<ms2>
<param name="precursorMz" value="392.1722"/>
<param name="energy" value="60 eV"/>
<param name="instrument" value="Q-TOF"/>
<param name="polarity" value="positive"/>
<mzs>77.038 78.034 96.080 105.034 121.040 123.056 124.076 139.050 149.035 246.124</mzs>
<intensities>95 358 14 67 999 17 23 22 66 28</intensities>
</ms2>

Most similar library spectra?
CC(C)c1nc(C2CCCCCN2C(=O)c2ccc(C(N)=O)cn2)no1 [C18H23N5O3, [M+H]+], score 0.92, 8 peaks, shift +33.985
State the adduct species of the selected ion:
[M+H]+
Which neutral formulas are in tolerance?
C21H21N5O3 (+1.2 ppm), C13H31ClFN5OS2 (+1.7 ppm), C19H23F2N5S (+1.8 ppm), C11H19F6N9 (-4.7 ppm); 98 CHNOPSFCl formulas within 10 ppm
So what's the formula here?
C21H21N5O3
Interpreted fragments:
121.040 C6H5N2O+, 78.034 C5H4N+, 77.038 C6H5+
Substructures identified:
amide, benzene ring, pyridine
Suggested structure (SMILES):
NC(=O)c1ccc(C(=O)N2CCCCCC2c2noc(-c3ccccc3)n2)nc1
What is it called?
6-[2-(5-phenyl-1,2,4-oxadiazol-3-yl)azepane-1-carbonyl]pyridine-3-carboxamide
